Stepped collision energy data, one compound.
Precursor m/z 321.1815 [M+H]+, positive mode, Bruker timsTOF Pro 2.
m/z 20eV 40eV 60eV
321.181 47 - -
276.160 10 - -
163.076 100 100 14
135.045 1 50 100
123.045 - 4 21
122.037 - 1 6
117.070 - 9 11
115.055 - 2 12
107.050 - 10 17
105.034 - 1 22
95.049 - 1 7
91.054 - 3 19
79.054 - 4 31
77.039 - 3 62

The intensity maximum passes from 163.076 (C10H11O2+) at low energy to 135.045 (C8H7O2+) at high energy.
Question: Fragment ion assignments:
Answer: 276.160 C16H22NO3+, 163.076 C10H11O2+, 135.045 C8H7O2+, 123.045 C7H7O2+, 117.070 C9H9+, 115.055 C9H7+, 107.050 C7H7O+, 105.034 C7H5O+
Question: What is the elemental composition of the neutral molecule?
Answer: C17H24N2O4
Question: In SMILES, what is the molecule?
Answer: COCC1(C(N)=O)CCCN1Cc1cccc2c1OCCCO2
Question: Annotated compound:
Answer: 1-[(3,4-dihydro-2H-1,5-benzodioxepin-6-yl)methyl]-2-(methoxymethyl)pyrrolidine-2-carboxamide
